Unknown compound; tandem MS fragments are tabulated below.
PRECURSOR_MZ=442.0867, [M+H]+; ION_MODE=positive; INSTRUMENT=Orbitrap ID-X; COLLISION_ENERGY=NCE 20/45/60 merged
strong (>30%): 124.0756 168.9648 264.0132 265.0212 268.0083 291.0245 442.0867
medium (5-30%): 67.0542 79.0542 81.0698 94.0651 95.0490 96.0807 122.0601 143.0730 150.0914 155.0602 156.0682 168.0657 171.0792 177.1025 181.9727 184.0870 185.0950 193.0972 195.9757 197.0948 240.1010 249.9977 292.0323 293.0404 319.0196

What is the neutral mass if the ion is [M+H]+? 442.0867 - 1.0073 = 441.0794 Da.
The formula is C20H20BrN5O2 (-1.4 ppm, RDBE 13).
Can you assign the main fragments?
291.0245 C12H12BrN4+, loss of C8H9NO2
264.0132 C11H11BrN3+, loss of C9H10N2O2
249.9977 C10H9BrN3+, loss of C10H12N2O2
168.9648 C7H6Br+, loss of C13H15N5O2
124.0756 C7H10NO+, loss of C13H11BrN4O
Verdict: O=C(c1noc2c1CCCC2)N1CCn2c(Cc3cccc(Br)c3)nnc2C1 (formula C20H20BrN5O2).
